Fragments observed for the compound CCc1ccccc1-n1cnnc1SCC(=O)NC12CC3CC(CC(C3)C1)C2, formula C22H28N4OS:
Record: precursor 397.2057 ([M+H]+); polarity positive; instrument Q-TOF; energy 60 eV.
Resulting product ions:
mass/charge INTENSITY   label
67.055      0.045
77.039      0.142       C6H5+
79.055      0.294       C6H7+
81.070      0.096       C6H9+
91.055      0.105       C7H7+
93.070      0.452       C7H9+
107.086     0.327       C8H11+
130.066     0.030
135.117     1.000       C10H15+
190.044     0.027       C9H8N3S+
218.074     0.050       C11H12N3S+
246.070     0.041       C12H12N3OS+
CCS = 204.2
